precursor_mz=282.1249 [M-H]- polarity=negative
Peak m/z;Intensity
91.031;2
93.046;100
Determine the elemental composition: C16H17N3O2. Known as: 3-(2-phenyloxolan-3-yl)-1-(pyridin-3-yl)urea. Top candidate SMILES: O=C(Nc1cccnc1)NC1CCOC1c1ccccc1. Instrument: Bruker timsTOF Pro 2. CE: 60 eV. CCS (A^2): 170.7.
